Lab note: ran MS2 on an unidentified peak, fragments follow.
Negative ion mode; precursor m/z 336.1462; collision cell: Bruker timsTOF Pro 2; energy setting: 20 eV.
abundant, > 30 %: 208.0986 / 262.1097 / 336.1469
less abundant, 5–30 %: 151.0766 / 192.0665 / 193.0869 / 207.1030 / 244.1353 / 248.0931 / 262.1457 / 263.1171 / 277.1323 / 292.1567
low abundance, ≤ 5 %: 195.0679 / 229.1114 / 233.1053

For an [M-H]- ion, the uncharged species has mass 336.1462 + 1.0073 = 337.1535 Da.
Accurate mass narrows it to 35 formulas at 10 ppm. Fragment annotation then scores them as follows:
C18H19N5O2 -1.2 ppm, 100%
C9H21FN9O2P -1.5 ppm, 100%
C17H23NO6 +2.8 ppm, 100%
C11H24N5O5P +5.8 ppm, 97%
Fragment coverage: C17H23NO6 equals C18H19N5O2. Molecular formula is C17H23NO6 (+2.8 ppm, RDBE 7).
My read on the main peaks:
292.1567 C16H22NO4-, loss of carbon dioxide (CO2)
263.1171 C14H17NO4-, loss of C3H5O2
262.1457 C15H20NO3-, loss of C2H2O3
262.1097 C14H16NO4-, loss of C3H6O2
248.0931 C13H14NO4-, loss of C4H8O2
244.1353 C15H18NO2-, loss of C2H4O4
208.0986 C11H14NO3-, loss of C6H8O3
192.0665 C10H10NO3-, loss of C7H12O3
151.0766 C9H11O2-, loss of C8H11NO4
Fragment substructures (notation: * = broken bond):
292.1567 *CN(C(=O)c1ccc(OC)c(OCC)c1)C1CCOCC1
262.1457 *CN(C(=O)c1ccc(*)c(OCC)c1)C1CCOCC1
248.0931 *Oc1cc(C(=O)N(*)C2CCOCC2)ccc1OC
208.0986 *CN(*)C(=O)c1ccc(OC)c(OCC)c1
Spectrum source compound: CCOc1cc(C(=O)N(CC(=O)O)C2CCOCC2)ccc1OC, C17H23NO6.
